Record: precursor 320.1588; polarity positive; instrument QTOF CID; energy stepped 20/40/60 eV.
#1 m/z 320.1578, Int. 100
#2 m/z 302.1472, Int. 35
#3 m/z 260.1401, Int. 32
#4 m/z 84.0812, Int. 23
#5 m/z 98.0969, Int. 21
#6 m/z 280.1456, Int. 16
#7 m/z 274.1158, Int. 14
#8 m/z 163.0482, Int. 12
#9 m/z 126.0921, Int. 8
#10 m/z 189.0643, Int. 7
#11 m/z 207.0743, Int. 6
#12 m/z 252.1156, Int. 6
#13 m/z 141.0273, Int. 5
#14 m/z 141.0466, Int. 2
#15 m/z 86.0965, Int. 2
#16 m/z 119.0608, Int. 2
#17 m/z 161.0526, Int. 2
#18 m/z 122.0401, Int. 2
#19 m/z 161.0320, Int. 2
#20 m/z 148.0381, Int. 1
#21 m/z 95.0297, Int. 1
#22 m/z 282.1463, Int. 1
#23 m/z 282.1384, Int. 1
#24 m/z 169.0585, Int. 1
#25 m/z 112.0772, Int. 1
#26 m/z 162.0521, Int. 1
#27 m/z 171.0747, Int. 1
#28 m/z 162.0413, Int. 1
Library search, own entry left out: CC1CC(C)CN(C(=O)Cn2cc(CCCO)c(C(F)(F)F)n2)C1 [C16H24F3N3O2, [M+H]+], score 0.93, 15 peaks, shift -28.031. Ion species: [M+H]+. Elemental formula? C14H20F3N3O2. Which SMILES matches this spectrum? n1c(C(F)(F)F)c(CCCO)cn1CC(=O)N1CCCCC1.
